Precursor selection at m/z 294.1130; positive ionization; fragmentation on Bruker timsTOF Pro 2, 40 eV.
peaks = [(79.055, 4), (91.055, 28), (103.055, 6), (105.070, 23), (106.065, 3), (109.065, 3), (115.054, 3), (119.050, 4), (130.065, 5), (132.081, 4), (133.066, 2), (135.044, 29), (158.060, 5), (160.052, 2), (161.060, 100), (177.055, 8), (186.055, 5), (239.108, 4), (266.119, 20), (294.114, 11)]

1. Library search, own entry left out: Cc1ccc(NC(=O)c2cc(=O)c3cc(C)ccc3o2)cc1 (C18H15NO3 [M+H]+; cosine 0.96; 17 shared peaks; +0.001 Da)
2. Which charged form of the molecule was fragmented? [M+H]+
3. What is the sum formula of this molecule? C18H15NO3
4. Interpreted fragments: 266.119 C17H16NO2+, 186.055 C11H8NO2+, 161.060 C10H9O2+, 158.060 C10H8NO+, 119.050 C8H7O+, 103.055 C8H7+, 91.055 C7H7+, 79.055 C6H7+
5. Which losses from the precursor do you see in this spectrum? CO (carbon monoxide) to 266.119
6. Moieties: amide, benzene ring
7. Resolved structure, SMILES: Cc1ccc(NC(=O)c2cc(=O)c3ccc(C)cc3o2)cc1
